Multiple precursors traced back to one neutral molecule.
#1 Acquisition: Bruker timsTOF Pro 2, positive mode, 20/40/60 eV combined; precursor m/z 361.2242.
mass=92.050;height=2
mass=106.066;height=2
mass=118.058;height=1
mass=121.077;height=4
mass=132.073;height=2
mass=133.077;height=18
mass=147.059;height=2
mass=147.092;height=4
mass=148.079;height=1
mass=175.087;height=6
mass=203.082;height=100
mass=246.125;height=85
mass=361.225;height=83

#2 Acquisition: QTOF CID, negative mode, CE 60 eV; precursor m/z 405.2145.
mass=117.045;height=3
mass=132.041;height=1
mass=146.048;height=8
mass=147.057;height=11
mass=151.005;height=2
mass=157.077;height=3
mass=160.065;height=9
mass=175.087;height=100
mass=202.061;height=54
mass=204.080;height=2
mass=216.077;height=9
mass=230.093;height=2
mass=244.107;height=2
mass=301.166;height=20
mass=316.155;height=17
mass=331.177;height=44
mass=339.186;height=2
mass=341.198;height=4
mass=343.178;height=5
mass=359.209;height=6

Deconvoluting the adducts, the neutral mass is 360.2169 from 361.2242 as [M+H]+, 360.2163 from 405.2145 as [M+HCOO]-.
{"formula": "C19H28N4O3", "fragments": "from the [M+HCOO]- precursor, 331.177 C17H23N4O3-; 301.166 C16H21N4O2-; 202.061 C10H8N3O2-; 175.087 C10H11N2O-; 147.057 C8H7N2O-", "smiles": "CN1CCC(=O)Nc2cc(C(=O)NCCN3CCOC(C)(C)C3)ccc21"}
